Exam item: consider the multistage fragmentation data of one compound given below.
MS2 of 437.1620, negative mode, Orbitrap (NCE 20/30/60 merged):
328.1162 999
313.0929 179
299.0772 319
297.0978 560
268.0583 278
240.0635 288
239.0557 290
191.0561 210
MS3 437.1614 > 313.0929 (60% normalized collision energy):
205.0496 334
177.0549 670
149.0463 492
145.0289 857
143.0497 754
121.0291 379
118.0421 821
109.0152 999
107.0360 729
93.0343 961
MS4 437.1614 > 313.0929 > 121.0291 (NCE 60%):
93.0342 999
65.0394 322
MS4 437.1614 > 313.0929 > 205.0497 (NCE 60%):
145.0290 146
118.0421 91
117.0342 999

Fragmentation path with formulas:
C23H22FN4O4- -(C8H9F)-> C15H13N4O4-
{"adduct": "[M-H]-", "formula": "C23H23FN4O4", "smiles": "CCOc1cc(C2C(C(=O)OC)=C(C)Nc3ncnn32)ccc1OCc1ccccc1F"}
